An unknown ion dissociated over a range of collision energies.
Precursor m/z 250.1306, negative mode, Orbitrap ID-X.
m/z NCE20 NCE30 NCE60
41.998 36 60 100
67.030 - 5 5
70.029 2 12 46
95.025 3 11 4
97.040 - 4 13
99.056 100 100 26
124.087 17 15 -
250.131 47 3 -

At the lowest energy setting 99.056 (C4H7N2O-) is the base peak; at the highest, 41.998 (CNO-) is.
{"adduct": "[M-H]-", "fragments": "124.087 C6H10N3-, 99.056 C4H7N2O-, 97.040 C4H5N2O-, 95.025 C4H3N2O-, 70.029 C3H4NO-, 41.998 CNO-", "formula": "C11H17N5O2", "smiles": "CCc1nn(C)cc1NC(=O)N1CCNC(=O)C1"}
